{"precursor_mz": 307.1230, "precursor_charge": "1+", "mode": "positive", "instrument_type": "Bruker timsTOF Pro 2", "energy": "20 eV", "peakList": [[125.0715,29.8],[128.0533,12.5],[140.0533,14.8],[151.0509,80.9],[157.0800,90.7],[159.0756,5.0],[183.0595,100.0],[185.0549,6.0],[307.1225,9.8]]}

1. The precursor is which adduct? [M+H]+
2. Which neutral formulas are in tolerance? C14H18N4O2S (+2.2 ppm), C13H22O6S (+6.6 ppm), C13H23Cl2F3 (+9.3 ppm); 41 CHNOPSFCl formulas within 10 ppm
3. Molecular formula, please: C14H18N4O2S
4. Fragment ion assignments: 183.0595 C8H11N2OS+, 157.0800 C7H13N2S+, 151.0509 C7H7N2O2+, 140.0533 C7H10NS+, 128.0533 C6H10NS+, 125.0715 C6H9N2O+
5. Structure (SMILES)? Cc1cnc(C(C)CNC(=O)Nc2c[nH]c(=O)c(C)c2)s1
